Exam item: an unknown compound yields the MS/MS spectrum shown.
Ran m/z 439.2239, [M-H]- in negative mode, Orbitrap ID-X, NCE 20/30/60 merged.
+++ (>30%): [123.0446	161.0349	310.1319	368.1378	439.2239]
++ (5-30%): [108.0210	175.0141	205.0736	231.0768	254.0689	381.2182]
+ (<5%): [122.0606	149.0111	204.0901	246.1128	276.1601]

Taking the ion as [M-H]-, the neutral mass is 439.2239 + 1.0073 = 440.2312 Da.
Candidates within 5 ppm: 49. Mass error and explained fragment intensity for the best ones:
C25H32N2O5 +0.1 ppm, 100%
C23H34F2N2O2S +0.6 ppm, 100%
C18H32N8O3S -1.4 ppm, 94%
Tied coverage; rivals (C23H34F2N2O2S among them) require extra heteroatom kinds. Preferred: C25H32N2O5, +0.1 ppm, RDBE 11.
Taking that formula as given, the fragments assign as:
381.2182 C23H29N2O3-, loss of C2H2O2
368.1378 C20H20N2O5-, loss of C5H11
310.1319 C18H18N2O3-, loss of C7H13O2
254.0689 C14H10N2O3-, loss of C11H21O2
246.1128 C14H16NO3-, loss of C11H15NO2
231.0768 C12H11N2O3-, loss of C13H20O2
204.0901 C11H12N2O2-, loss of C14H19O3
123.0446 C7H7O2-, loss of C18H24N2O3
108.0210 C6H4O2-, loss of C19H27N2O3
Substructures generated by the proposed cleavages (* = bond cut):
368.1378 *N1C(=O)C(C)(C)COc2ccc(NC(=O)COc3cccc(OC)c3)cc21
231.0768 *C(=O)Nc1ccc2c(c1)N(*)C(=O)C(C)(C)CO2
204.0901 *Nc1ccc2c(c1)N(*)C(=O)C(C)(C)CO2
123.0446 *Oc1cccc(OC)c1
In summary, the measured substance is COc1cccc(OCC(=O)Nc2ccc3c(c2)N(CCC(C)C)C(=O)C(C)(C)CO3)c1, of composition C25H32N2O5.
